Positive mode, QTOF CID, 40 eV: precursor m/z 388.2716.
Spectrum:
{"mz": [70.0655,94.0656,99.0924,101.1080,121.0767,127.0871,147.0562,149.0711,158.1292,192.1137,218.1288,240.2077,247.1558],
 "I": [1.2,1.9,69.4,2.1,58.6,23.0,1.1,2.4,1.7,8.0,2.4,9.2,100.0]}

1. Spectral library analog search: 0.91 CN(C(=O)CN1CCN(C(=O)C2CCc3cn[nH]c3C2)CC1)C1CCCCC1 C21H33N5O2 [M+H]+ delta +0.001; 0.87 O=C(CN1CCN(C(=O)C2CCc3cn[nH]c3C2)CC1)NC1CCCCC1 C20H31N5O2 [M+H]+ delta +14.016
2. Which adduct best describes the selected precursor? [M+H]+
3. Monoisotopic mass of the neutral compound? 387.2634
4. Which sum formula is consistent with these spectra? C21H33N5O2
5. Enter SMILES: c12cn[nH]c1CCC(C(=O)N1CCN(CC(=O)N(C)C3CCCCC3)CC1)C2
6. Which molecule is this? N-cyclohexyl-N-methyl-2-[4-(4,5,6,7-tetrahydro-1H-indazole-5-carbonyl)piperazin-1-yl]acetamide
